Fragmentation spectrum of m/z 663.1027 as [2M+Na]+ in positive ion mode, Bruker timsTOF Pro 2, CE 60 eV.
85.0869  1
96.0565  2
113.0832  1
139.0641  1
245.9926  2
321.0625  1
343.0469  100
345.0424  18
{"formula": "C15H13ClN2O4", "smiles": "O=C(O)C1CCN(C(=O)c2ncoc2-c2ccccc2Cl)C1"}
